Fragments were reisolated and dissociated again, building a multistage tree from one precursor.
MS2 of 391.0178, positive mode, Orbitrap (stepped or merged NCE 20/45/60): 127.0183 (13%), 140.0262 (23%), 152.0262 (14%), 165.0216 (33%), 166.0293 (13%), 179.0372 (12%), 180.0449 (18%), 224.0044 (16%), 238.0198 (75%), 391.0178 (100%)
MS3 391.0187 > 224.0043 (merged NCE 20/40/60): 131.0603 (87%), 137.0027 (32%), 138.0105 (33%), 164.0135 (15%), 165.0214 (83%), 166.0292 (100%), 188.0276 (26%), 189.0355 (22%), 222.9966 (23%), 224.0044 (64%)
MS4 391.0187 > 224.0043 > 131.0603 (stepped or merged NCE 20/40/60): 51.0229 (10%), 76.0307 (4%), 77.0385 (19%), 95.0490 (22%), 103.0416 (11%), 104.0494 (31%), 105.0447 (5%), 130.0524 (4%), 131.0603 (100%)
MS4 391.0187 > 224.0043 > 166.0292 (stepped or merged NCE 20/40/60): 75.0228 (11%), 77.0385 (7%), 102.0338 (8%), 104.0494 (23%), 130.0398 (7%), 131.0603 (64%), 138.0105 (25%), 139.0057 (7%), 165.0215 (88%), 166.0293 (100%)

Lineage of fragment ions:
C17H13Cl2N4OS+ -(C8H6ClNO)-> C9H7ClN3S+ -(CClNS)-> C8H7N2+
C17H13Cl2N4OS+ -(C8H6ClNO)-> C9H7ClN3S+ -(CNS)-> C8H7ClN2+
Adduct	[M+H]+
Formula	C17H12Cl2N4OS
Smiles	O=C1CN2NC(=S)N(c3ccc(Cl)cc3)C2=CN1c1ccc(Cl)cc1
